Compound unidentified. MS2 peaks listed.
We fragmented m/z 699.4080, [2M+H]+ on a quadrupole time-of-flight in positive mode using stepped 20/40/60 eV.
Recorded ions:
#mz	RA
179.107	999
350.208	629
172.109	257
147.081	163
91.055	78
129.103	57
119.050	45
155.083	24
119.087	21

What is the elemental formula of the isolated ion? C36H55N6O8+. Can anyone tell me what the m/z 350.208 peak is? C18H28N3O4+. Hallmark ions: 91.055 = benzyl/tropylium. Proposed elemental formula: C18H27N3O4. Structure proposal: CCOc1ccc(C(COC)NC(=O)NC2CCC(=O)N(C)C2)cc1.
